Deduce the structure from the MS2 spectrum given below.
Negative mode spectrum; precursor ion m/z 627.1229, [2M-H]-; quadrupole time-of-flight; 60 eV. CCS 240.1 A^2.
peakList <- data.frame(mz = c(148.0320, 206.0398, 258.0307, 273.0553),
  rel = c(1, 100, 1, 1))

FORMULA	C12H12F2N4O2S
SMILES	COc1cccc(-c2nsc(NC(=O)NCC(F)F)n2)c1
